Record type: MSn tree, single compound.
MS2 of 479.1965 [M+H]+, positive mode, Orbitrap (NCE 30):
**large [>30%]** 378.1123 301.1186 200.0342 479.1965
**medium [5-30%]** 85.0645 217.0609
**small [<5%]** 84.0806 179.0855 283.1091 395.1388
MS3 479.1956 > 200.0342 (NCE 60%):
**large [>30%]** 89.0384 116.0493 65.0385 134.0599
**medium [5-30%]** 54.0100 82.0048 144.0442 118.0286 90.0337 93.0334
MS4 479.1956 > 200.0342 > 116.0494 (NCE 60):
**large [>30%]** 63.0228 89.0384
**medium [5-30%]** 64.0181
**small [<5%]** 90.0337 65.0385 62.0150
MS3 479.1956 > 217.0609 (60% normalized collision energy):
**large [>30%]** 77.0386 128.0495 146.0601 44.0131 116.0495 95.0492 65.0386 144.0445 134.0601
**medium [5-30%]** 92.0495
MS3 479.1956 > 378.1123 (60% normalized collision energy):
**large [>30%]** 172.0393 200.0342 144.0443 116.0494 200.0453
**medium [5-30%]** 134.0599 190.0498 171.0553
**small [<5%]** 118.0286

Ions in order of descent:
C30H27N2O4+ -(C19H21NO)-> C11H6NO3+ -(C3O3)-> C8H6N+
C30H27N2O4+ -(C19H18O)-> C11H9N2O3+
C30H27N2O4+ -(C5H11NO)-> C25H16NO3+
formula: C30H26N2O4
smiles: c1ccc(N2C(=O)C3C4c5ccccc5C(c5ccccc54)C3C2=O)cc1C(=O)NCC1CCCO1
